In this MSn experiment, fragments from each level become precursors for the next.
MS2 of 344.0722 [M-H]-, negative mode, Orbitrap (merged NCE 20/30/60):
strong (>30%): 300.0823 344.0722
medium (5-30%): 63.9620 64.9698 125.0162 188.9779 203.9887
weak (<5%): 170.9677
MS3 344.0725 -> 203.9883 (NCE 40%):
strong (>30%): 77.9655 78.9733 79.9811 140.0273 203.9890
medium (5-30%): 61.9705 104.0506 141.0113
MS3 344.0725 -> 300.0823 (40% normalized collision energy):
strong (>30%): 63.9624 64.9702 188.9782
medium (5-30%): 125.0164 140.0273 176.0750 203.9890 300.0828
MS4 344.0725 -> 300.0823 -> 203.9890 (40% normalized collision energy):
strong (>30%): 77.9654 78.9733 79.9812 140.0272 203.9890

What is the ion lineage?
C15H19ClNO4S- -(C8H12O2)-> C7H7ClNO2S-
C15H19ClNO4S- -(CO2)-> C14H19ClNO2S- -(C7H12)-> C7H7ClNO2S-
Q: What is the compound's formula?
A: C15H20ClNO4S
Q: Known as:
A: 3-[1-(5-chloro-2-methylbenzenesulfonyl)piperidin-3-yl]propanoic acid
Q: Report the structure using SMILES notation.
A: Cc1ccc(Cl)cc1S(=O)(=O)N1CCCC(CCC(=O)O)C1
